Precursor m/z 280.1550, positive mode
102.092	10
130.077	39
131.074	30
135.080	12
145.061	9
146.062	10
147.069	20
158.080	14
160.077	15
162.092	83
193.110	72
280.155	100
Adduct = [M+H]+
Formula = C15H21NO4
Smiles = CCC(C(=O)O)N1CCOC(c2cccc(OC)c2)C1
Instrument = Bruker timsTOF Pro 2
Collision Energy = 20/40/60 eV combined
Ccs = 170.1
